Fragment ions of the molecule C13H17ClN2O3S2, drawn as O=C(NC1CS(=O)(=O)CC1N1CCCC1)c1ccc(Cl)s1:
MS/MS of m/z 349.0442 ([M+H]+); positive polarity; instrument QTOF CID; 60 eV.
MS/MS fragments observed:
72.9842:8 108.9983:2 116.9564:12 143.9675:29 144.9513:100 169.9832:2
Collision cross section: 179.5
